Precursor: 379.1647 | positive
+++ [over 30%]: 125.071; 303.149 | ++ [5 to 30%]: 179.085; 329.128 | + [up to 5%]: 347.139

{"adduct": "[M+H]+", "candidate_formulas": "C10H22F4N8OS (+0.2 ppm), C17H23ClN6O2 (+0.9 ppm), C22H22N2O4 (-1.4 ppm), C19H23FN2O5 (-4.4 ppm), C14H29ClF2N2O3S (+5.0 ppm); 47 CHNOPSFCl formulas within 5 ppm", "formula": "C22H22N2O4", "class": "Benzene and substituted derivatives / Diphenylmethanes", "smiles": "COC(c1ccccc1)(c1ccccc1)C(Oc1nc(C)cc(C)n1)C(=O)O", "name": "Ambrisentan", "instrument": "Orbitrap ID-X", "collision_energy": "20% (normalized)"}
